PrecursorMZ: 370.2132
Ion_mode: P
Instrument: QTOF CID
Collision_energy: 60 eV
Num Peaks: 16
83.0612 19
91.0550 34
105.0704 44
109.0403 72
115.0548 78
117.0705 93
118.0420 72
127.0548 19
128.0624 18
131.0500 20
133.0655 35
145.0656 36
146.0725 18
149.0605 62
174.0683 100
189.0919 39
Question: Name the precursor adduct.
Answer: [M+H]+
Question: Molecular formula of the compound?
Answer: C21H27N3O3
Question: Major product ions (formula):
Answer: 174.0683 C9H8N3O+, 149.0605 C9H9O2+, 117.0705 C9H9+, 115.0548 C9H7+, 109.0403 C5H5N2O+
Question: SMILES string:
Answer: Cn1cc(C(=O)NC(c2ccc3c(c2)OCCO3)C2CC2)c(C(C)(C)C)n1
Question: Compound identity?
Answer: 3-tert-butyl-N-[cyclopropyl(2,3-dihydro-1,4-benzodioxin-6-yl)methyl]-1-methyl-1H-pyrazole-4-carboxamide
